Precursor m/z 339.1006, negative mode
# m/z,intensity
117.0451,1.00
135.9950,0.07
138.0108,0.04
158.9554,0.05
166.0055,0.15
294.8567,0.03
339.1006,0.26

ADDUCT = [M-H]-
FORMULA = C18H17ClN4O
FRAGMENTS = 166.0055 C8H5ClNO-, 138.0108 C7H5ClN-, 117.0451 C7H5N2-
SMILES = O=C(NCc1ccc(Cl)cc1)N1CC(n2cnc3ccccc32)C1
INSTRUMENT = Orbitrap ID-X
COLLISION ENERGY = 20% (normalized)
